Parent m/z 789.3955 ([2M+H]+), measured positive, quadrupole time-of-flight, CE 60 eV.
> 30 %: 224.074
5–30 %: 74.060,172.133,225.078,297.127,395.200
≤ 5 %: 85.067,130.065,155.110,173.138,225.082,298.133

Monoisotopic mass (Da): 394.1926
Q: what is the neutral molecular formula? C20H30N2O4S
Proposed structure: CC(NC1CCOC2(CCOCC2)C1)c1cccc(N2CCCS2(=O)=O)c1
